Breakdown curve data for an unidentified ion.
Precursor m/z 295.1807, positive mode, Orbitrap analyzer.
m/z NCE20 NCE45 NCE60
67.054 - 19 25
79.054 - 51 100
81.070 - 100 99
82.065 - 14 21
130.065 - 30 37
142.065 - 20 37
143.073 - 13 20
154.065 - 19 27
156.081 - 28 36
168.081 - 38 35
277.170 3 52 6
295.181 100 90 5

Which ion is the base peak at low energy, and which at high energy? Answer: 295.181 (C19H23N2O+) and 79.054 (C6H7+), respectively.
Q: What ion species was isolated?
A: [M+H]+
Q: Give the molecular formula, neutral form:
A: C19H22N2O
Q: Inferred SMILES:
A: C=CC1CN2CCC1CC2C(O)c1ccnc2ccccc12
Q: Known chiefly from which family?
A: Rubiaceae
